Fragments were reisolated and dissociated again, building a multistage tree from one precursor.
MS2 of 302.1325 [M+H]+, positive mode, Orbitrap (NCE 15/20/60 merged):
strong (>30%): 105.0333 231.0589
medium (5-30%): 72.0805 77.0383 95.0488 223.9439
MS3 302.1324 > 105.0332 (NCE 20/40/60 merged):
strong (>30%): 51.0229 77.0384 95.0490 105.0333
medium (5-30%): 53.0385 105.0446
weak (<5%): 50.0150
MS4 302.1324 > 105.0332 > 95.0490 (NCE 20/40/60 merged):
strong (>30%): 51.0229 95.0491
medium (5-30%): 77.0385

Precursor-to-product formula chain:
C16H20N3OS+ -(C9H15N3S)-> C7H5O+
Molecular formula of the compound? C16H19N3OS
SMILES: Cc1nc(NC(=O)c2ccccc2)sc1CN1CCCC1
